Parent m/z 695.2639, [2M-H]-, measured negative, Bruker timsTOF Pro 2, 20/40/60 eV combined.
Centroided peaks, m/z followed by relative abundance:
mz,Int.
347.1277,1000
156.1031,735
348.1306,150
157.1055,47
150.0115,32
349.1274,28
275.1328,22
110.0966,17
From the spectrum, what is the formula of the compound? C17H21ClN4O2. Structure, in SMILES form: CC1CCC(C(=O)O)C(C)N1Cc1cn(-c2ccc(Cl)cc2)nn1.
